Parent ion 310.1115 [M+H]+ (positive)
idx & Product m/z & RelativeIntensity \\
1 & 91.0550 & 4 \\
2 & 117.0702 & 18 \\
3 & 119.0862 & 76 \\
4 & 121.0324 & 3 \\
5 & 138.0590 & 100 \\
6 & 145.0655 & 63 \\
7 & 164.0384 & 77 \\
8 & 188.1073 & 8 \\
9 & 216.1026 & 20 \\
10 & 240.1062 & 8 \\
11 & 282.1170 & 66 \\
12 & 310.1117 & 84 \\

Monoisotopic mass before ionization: 309.1035
Formula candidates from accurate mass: C15H19NO4S (+2.4 ppm), C18H16ClN3 (+3.1 ppm), C12H23NO4S2 (-8.5 ppm), C15H16FNO5 (+9.6 ppm); 40 CHNOPSFCl formulas within 10 ppm
Chemical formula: C15H19NO4S
Precursor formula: C15H20NO4S+
For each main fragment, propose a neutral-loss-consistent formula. 282.1170 C14H20NO3S+; 216.1026 C13H14NO2+; 188.1073 C12H14NO+; 164.0384 C5H10NO3S+; 145.0655 C10H9O+; 138.0590 C4H12NO2S+; 119.0862 C9H11+; 117.0702 C9H9+
Which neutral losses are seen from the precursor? CO (carbon monoxide) to 282.1170
Structure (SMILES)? CCS(=O)(=O)CCN1C(=O)CC(C)(c2ccccc2)C1=O
MS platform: Bruker timsTOF Pro 2
Which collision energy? 20 eV
CCS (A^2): 165.6
